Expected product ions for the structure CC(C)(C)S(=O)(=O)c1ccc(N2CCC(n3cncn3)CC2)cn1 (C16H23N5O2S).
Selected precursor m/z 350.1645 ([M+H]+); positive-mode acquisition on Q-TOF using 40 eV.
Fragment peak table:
107.0607 2 "C6H7N2+"; 153.0117 10 "C6H5N2OS+"; 159.0921 12 "C10H11N2+"; 161.0832 2; 161.1078 11 "C10H13N2+"; 179.0281 5 "C8H7N2OS+"; 179.0642 5 "C9H11N2S+"; 192.0357 3; 206.0509 5; 207.0591 100 "C10H11N2OS+"; 209.0560 6; 276.0918 88 "C12H14N5OS+"; 278.0901 7
CCS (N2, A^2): 185.7
